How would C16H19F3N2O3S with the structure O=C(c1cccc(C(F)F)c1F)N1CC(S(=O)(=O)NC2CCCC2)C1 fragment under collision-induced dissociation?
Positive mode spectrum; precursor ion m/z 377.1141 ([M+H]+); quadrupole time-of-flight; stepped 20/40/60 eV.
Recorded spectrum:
173.022:100 309.052:29[C11H12F3N2O3S+] 377.114:29[C16H20F3N2O3S+] 145.027:23[C7H4F3+] 124.113:16 313.153:3
